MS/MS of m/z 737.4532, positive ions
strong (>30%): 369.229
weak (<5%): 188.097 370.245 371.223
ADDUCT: [2M+H]+
FORMULA: C21H28N4O2
PRECURSOR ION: C42H57N8O4+
SMILES: O=C(c1cnn(Cc2ccccc2)c1)N1CCC(CN2CCOCC2)CC1
INSTRUMENT: Bruker timsTOF Pro 2
COLLISION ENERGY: 20 eV
CCS: 271.3
